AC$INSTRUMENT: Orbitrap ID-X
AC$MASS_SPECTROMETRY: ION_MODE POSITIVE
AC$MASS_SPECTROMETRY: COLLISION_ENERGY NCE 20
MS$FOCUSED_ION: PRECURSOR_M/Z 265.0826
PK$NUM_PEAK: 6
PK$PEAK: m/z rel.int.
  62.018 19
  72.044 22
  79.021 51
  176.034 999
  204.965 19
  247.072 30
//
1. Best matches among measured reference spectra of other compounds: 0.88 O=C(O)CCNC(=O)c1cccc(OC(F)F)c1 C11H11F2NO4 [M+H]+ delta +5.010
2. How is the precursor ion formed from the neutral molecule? [M+H]+
3. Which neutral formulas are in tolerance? C11H18FO2PS (+1.5 ppm), C9H13FN2O6 (-1.7 ppm), C12H12N2O5 (+2.7 ppm), C9H16ClF3O3 (+5.0 ppm); 16 CHNOPSFCl formulas within 5 ppm
4. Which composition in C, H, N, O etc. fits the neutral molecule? C12H12N2O5
5. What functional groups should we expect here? carboxylic acid; amide; lactam; benzene ring
6. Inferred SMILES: O=C(O)CCNC(=O)c1ccc2c(c1)OCC(=O)N2
